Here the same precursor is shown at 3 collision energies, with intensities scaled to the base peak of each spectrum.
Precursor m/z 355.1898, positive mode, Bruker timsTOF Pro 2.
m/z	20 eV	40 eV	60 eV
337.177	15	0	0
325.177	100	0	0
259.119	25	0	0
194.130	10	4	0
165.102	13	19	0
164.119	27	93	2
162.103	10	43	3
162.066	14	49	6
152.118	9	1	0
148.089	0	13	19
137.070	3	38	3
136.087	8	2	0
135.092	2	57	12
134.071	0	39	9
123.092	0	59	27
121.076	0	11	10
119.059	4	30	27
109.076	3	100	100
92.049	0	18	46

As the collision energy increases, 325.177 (C17H21N6O+) gives way to 109.076 (C6H9N2+) as the dominant ion.
1. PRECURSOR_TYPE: [M+H]+
2. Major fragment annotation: 337.177 C18H21N6O+, 325.177 C17H21N6O+, 259.119 C13H15N4O2+, 165.102 C9H13N2O+, 164.119 C9H14N3+, 162.103 C9H12N3+, 162.066 C8H8N3O+, 148.089 C8H10N3+
3. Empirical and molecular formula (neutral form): C18H22N6O2
4. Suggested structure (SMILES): c1(-c2noc(CNC3CCOC3c3cnn(C)c3C)n2)cc(C)ccn1
